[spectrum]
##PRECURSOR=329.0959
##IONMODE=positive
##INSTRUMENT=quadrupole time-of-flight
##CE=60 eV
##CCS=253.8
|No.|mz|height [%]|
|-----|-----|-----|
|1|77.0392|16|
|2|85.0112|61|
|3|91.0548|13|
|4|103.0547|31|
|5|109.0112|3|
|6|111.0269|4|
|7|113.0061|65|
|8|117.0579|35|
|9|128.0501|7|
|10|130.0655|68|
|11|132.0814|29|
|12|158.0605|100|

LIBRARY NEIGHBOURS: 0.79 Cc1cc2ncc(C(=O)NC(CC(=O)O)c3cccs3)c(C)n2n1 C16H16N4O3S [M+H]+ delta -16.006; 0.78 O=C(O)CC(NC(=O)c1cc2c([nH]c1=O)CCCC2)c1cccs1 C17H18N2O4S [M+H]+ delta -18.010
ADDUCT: [M+H]+
NEUTRAL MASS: 328.0882
FORMULA: C17H16N2O3S
FRAGMENTS: 158.0605 C10H8NO+, 132.0814 C9H10N+, 130.0655 C9H8N+, 128.0501 C9H6N+, 117.0579 C8H7N+, 111.0269 C6H7S+, 85.0112 C4H5S+, 77.0392 C6H5+
RDBE: 11
SMILES: c1csc(C(CC(=O)O)NC(=O)c2cn(C)c3ccccc23)c1
